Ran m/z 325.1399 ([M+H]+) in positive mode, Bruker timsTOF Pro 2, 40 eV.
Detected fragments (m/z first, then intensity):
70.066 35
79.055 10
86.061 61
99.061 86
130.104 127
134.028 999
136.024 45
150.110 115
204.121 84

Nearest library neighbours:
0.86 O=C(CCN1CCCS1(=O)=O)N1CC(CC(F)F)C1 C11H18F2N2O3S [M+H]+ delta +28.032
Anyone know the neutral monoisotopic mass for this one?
324.1319
Possible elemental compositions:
C14H26FO3PS (+0.6 ppm), C16H24N2OS2 (-1.2 ppm), C15H20N2O6 (+1.5 ppm), C13H22F2N2O3S (+2.2 ppm), C14H29O2PS2 (-6.3 ppm); 49 CHNOPSFCl formulas within 10 ppm
What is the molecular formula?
C13H22F2N2O3S
Exercise: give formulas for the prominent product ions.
150.110 C7H14F2N+; 134.028 C4H8NO2S+; 130.104 C7H13FN+; 99.061 C6H8F+; 86.061 C4H8NO+
Hydrogen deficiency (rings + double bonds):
3
Assigned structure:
CN(C(=O)CCN1CCCS1(=O)=O)C1CCC(F)(F)CC1
